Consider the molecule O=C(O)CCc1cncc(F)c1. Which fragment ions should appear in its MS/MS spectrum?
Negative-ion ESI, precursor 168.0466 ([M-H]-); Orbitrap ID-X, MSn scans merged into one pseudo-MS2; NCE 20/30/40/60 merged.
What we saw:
+++ over 30%	76.019 [C5H2N-], 96.025 [C5H3FN-], 124.057 [C7H7FN-]
++ 5 to 30%	49.008, 50.003, 122.041 [C7H5FN-], 168.047 [C8H7FNO2-]
+ up to 5%	102.035 [C7H4N-]
